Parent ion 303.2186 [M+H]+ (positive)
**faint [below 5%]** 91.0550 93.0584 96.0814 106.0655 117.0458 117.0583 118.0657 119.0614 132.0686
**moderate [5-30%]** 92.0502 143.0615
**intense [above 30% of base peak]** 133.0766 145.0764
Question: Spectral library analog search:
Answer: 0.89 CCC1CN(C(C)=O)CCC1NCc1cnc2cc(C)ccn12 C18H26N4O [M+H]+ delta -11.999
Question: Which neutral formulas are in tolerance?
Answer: C14H27FN4O2 (-1.6 ppm), C17H26N4O (+2.2 ppm), C16H31ClN2O (-3.9 ppm); 9 CHNOPSFCl formulas within 10 ppm
Question: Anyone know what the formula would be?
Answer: C17H26N4O
Question: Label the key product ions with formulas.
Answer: 145.0764 C9H9N2+, 143.0615 C9H7N2+, 133.0766 C8H9N2+, 96.0814 C6H10N+, 92.0502 C6H6N+
Question: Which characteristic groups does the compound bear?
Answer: alcohol; secondary amine; tertiary amine; pyridine; piperidine; imidazole
Question: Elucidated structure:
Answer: Cc1cccn2c(CNC3(CCO)CCN(C)CC3)cnc12
Question: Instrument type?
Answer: Bruker timsTOF Pro 2
Question: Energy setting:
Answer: 60 eV
Question: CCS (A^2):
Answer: 172.9
